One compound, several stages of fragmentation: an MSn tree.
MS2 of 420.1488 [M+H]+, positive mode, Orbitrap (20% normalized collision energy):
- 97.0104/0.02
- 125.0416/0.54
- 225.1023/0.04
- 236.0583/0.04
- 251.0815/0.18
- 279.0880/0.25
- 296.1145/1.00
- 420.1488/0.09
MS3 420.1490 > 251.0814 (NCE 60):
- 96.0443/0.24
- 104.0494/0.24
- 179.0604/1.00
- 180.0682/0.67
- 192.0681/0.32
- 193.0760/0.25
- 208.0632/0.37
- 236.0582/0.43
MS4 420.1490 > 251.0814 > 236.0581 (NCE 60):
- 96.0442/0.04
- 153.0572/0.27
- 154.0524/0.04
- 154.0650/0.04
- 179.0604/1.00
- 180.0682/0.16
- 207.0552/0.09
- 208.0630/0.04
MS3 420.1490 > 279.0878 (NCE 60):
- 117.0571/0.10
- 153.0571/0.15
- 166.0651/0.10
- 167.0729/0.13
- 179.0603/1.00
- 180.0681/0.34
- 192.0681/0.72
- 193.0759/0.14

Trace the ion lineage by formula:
C22H22N5O2S+ -(C7H11NS)-> C15H11N4O2+
{"formula": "C22H21N5O2S", "smiles": "CCC(NC(=O)c1nnn(-c2ccccc2OC)c1-c1ccccn1)c1cccs1"}
